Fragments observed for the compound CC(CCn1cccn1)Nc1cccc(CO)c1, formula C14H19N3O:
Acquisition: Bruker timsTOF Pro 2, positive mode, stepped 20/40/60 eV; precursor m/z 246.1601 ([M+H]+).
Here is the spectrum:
strong (>30%): 123.092 [C7H11N2+]
medium (5-30%): 81.045 [C4H5N2+] 186.103 69.045 [C3H5N2+] 228.150 [C14H18N3+] 136.076 [C8H10NO+] 160.113 [C11H14N+]
weak (<5%): 130.066 [C9H8N+] 132.081 [C9H10N+] 89.039 [C7H5+] 144.082 [C10H10N+] 200.119 [C12H14N3+] 157.077 91.054 [C7H7+] 246.160 [C14H20N3O+]
